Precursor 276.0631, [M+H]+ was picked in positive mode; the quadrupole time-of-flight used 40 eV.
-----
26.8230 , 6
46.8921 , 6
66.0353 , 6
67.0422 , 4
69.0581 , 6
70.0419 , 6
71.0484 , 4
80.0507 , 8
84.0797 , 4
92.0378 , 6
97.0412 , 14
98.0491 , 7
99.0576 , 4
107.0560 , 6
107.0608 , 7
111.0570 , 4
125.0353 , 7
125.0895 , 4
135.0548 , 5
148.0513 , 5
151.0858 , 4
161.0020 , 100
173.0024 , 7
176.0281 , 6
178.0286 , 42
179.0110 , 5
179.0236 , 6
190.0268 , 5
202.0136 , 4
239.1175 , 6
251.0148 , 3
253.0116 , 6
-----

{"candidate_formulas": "C10H14NO6P (-0.2 ppm), C7H10ClF4N5 (-1.0 ppm), C9H13N3O5S (-6.4 ppm), C7H7F2N7O3 (-7.3 ppm), C9H11ClFN5O2 (-9.8 ppm); 41 CHNOPSFCl formulas within 10 ppm", "formula": "C9H13N3O5S", "fragments": "190.0268 C5H8N3O3S+, 179.0236 C5H9NO4S+, 71.0484 C4H7O+, 69.0581 C4H7N+, 67.0422 C4H5N+", "groups": "carboxylic acid; sulfonamide", "smiles": "Cc1onc(N)c1S(=O)(=O)NC1CC(C(=O)O)C1", "name": "(1r,3r)-3-(3-amino-5-methyl-1,2-oxazole-4-sulfonamido)cyclobutane-1-carboxylic acid"}
